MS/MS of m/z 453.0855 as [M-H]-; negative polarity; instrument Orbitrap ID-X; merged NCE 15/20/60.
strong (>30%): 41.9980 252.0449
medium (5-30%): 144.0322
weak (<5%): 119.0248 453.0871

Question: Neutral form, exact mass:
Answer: 454.0923
Question: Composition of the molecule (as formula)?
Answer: C19H17F3N4O4S
Question: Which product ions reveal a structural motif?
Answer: 41.9980 = cyanate
Question: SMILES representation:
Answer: C(NC(=O)c1nnc(-c2ccc(S(=O)(=O)N(C)C)cc2)o1)c1ccc(C(F)(F)F)cc1
Question: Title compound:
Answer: 5-[4-(DIMETHYLSULFAMOYL)PHENYL]-N-{[4-(TRIFLUOROMETHYL)PHENYL]METHYL}-1,3,4-OXADIAZOLE-2-CARBOXAMIDE
